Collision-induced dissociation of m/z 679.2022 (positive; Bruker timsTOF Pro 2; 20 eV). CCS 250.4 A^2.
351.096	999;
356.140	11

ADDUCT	[2M+Na]+
FORMULA	C17H16N2O5
